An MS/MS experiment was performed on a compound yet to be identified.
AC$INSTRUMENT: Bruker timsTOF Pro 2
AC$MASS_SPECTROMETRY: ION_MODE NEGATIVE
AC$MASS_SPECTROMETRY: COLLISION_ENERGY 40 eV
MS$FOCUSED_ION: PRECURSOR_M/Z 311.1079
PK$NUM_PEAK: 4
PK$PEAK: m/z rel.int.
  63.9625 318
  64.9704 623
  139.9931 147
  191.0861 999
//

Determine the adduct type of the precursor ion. [M-H]-. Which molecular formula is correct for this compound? C14H20N2O4S. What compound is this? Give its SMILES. CN1CCC(N(C)S(=O)(=O)c2cccc(C(=O)O)c2)CC1.
